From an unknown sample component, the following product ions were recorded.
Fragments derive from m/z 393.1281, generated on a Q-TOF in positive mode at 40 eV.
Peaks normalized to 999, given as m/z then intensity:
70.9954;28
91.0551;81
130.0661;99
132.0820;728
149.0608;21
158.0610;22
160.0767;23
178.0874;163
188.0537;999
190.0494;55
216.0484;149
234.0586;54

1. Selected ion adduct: [M+H]+
2. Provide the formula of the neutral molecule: C22H20N2O3S
3. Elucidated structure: O=C(O)C1CN(C(=O)Cc2csc(Cc3ccccc3)n2)Cc2ccccc21
